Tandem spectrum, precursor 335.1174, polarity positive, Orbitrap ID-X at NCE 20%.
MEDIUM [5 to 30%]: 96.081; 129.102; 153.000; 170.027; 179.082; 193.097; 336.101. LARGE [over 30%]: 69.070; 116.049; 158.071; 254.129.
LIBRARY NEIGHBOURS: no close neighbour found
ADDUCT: [M+H]+
FORMULA: C15H18N4O3S
FRAGMENTS: 254.129 C15H16N3O+, 170.027 C7H8NO2S+, 158.071 C9H8N3+, 153.000 C7H5O2S+, 69.070 C5H9+
SMILES: CCC(C#N)(CC)c1nc(Cc2cccc(S(N)(=O)=O)c2)no1
